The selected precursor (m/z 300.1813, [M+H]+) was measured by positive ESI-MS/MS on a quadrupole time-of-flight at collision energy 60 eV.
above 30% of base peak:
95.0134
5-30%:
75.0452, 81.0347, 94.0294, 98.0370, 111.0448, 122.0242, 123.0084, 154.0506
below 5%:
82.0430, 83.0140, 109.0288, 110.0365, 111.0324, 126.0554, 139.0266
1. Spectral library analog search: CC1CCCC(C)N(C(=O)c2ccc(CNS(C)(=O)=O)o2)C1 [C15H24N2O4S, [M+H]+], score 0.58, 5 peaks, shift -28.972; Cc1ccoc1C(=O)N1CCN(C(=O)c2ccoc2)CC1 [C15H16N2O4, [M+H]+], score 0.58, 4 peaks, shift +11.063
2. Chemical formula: C15H25NO5
3. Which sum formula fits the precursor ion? C15H26NO5+
4. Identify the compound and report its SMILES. c1(C(=O)NC(CO)CC(C)(C)C)ccc(C(OC)OC)o1
